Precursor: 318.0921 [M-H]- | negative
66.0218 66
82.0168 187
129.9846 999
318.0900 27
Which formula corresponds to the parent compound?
C15H17N3O3S
Identify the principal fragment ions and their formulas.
129.9846 C3H2N2O2S-
Compound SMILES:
O=S(=O)(c1cn[nH]c1)N1CC2(CCOCC2)c2ccccc21
Instrument:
Bruker timsTOF Pro 2
Energy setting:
40 eV
Collision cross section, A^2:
167.7
